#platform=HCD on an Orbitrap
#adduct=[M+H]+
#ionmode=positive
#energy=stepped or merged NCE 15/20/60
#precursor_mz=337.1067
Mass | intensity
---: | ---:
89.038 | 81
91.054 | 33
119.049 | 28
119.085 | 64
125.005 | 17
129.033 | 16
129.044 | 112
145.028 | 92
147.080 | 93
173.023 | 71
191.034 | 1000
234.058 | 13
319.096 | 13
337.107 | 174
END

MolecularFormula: C20H16O5
Write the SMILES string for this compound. Cc1cc(C(=O)COC(=O)c2cc3ccccc3oc2=O)ccc1C
